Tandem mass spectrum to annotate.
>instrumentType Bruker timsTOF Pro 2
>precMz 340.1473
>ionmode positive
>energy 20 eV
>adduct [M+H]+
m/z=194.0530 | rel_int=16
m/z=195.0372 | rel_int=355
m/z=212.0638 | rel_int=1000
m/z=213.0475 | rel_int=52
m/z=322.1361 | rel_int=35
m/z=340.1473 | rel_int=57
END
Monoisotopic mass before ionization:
339.1394
PRECURSOR_FORMULA:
C16H20F2N3O3+
Main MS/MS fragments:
322.1361 C16H18F2N3O2+, 212.0638 C9H8F2N3O+, 195.0372 C9H5F2N2O+
m/z 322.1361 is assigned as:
C16H18F2N3O2+
What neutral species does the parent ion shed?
H2O (water) to 322.1361
From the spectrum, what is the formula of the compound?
C16H19F2N3O3
Index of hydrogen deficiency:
8
Detected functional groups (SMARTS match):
amide; alcohol; benzene ring; imidazole
SMILES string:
C1CC(CCO)(NC(=O)c2cccc3[nH]c(C(F)F)nc23)CCO1
